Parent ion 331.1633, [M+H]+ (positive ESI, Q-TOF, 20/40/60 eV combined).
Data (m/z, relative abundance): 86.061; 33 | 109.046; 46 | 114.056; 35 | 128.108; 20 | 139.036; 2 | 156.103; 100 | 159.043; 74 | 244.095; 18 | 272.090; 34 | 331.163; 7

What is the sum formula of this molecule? C16H21F3N2O2. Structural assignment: CC(C)NC(=O)CCCC(=O)NC(c1ccccc1)C(F)(F)F.
